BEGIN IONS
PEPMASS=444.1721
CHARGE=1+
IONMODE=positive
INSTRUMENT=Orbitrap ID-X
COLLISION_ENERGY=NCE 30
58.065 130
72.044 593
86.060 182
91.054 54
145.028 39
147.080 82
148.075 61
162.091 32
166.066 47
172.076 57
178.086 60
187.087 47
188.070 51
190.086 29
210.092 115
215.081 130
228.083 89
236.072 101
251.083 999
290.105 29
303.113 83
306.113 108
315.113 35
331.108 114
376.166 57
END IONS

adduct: [M+H]+
formula: C23H23F2N3O4
smiles: COc1cccc(C2(c3noc(C(F)(F)c4ccccc4OCC(=O)N(C)C)n3)CC2)c1
